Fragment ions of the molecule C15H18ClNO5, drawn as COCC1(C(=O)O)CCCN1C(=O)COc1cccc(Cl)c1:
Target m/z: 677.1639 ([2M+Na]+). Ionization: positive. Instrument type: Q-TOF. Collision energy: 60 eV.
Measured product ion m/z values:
(124.0768,145) = C7H10NO+
(136.0743,999) = C6H11NNaO+
(282.0894,284) = C14H17ClNO3+
Collision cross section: 238.1
